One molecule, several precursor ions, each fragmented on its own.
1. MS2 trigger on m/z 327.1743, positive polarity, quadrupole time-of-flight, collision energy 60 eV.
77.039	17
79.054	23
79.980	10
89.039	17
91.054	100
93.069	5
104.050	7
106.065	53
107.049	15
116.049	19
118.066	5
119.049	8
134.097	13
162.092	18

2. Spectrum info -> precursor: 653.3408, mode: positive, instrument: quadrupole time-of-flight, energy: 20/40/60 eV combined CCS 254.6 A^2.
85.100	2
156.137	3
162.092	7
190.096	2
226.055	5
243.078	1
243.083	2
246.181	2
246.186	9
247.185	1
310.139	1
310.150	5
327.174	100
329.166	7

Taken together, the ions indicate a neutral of 326.1670 from 327.1743 as [M+H]+, 326.1668 from 653.3408 as [2M+H]+.
Top-ranked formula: C16H26N2O3S
Major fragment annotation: from the [2M+H]+ precursor, 327.174 C16H27N2O3S+; 246.186 C16H24NO+; 162.092 C10H12NO+
Give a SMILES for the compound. CCC(CC)CN(CC)C(=O)Cc1ccc(S(N)(=O)=O)cc1
